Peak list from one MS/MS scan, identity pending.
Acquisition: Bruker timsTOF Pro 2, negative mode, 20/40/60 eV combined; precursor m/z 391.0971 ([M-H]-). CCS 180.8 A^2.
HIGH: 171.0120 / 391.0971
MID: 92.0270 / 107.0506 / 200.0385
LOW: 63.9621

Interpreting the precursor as [M-H]- gives M = 391.0971 + 1.0073, i.e. 392.1044 Da.
Considering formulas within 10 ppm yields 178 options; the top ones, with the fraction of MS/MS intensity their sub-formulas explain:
C17H26FO3PS2 -0.3 ppm, 100%
C18H20N2O6S +0.4 ppm, 100%
C11H20N8O4S2 -1.3 ppm, 100%
Product-ion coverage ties C18H20N2O6S with C11H20N8O4S2; formula assigned as C18H20N2O6S (+0.4 ppm, RDBE 10).
Product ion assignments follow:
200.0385 C8H10NO3S-, loss of C10H9NO3
171.0120 C7H7O3S-, loss of C11H12N2O3
107.0506 C7H7O-, loss of C11H12N2O5S
92.0270 C6H4O-, loss of C12H15N2O5S
Fragment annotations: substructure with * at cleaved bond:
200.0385 *N(C)S(=O)(=O)c1ccc(OC)cc1
171.0120 *S(=O)(=O)c1ccc(OC)cc1
107.0506 *c1ccc(OC)cc1
92.0270 *Oc1ccc(*)cc1
Structure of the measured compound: methyl 2-[2-(N-methyl-4-methoxybenzenesulfonamido)acetamido]benzoate, C18H20N2O6S, c1cccc(NC(=O)CN(C)S(=O)(=O)c2ccc(OC)cc2)c1C(=O)OC.
